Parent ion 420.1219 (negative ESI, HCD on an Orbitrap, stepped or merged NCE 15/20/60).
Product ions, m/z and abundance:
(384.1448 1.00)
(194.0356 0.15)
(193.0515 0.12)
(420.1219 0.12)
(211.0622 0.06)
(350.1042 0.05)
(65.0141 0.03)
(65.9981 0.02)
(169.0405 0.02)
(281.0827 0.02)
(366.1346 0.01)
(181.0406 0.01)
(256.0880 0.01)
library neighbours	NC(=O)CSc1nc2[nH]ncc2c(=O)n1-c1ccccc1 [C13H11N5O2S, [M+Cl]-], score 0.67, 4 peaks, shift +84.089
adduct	[M+Cl]-
candidate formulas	C21H23NO6 (-0.1 ppm), C22H19N5O2 (-3.6 ppm), C15H24F4N3O2P (-4.5 ppm); 44 CHNOPSFCl formulas within 5 ppm
formula	C22H19N5O2
fragments	384.1448 C22H18N5O2-, 350.1042 C21H12N5O-, 211.0622 C11H7N4O-, 194.0356 C11H4N3O-, 193.0515 C11H5N4-
neutral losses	ClH (hydrogen chloride) to 384.1448
smiles	Cc1ccc(C(=O)NC2CC2)cc1-n1ncc(C(=O)c2cccc(C#N)c2)c1N
name	Acumapimod
